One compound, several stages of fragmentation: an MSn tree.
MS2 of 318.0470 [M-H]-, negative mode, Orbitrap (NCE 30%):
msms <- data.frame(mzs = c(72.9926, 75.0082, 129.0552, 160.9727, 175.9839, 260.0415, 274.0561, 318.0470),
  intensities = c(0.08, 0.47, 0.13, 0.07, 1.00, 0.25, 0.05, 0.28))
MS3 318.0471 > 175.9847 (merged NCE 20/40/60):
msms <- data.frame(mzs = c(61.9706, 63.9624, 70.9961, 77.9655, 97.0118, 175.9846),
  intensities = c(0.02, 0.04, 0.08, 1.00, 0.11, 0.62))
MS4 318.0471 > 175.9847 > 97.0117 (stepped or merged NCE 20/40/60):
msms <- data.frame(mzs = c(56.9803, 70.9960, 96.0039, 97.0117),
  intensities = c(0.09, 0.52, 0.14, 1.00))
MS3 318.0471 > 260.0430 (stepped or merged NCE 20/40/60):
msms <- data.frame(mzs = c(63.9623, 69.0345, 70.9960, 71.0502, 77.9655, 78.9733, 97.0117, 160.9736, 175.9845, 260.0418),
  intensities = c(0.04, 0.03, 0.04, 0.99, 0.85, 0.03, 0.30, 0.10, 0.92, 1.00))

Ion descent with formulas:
C12H16NO5S2- -(C7H10O3)-> C5H6NO2S2- -(HNO2S)-> C5H5S-
C12H16NO5S2- -(C2H2O2)-> C10H14NO3S2-
Formula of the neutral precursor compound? C12H17NO5S2
Structure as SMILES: Cc1ccsc1S(=O)(=O)N1CCC(OCC(=O)O)CC1
